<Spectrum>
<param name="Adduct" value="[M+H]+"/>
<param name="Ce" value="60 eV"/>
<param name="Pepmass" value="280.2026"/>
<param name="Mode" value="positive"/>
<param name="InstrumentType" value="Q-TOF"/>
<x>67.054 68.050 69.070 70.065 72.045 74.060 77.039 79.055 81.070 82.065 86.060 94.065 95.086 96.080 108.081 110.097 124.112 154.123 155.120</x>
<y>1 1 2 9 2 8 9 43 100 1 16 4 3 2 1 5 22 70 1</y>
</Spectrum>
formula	C15H25N3O2
smiles	CC(C)(C)c1nnc(CN2CCOC3(CCCC3)C2)o1
